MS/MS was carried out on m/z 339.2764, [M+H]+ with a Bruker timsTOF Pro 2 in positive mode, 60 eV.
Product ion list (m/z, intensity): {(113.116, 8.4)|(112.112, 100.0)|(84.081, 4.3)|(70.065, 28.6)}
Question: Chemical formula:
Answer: C18H34N4O2
Question: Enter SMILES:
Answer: CCCN1CCCC1C(=O)NC1CCN(C(=O)NC(C)(C)C)CC1
Question: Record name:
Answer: N-tert-butyl-4-(1-propylpyrrolidine-2-amido)piperidine-1-carboxamide
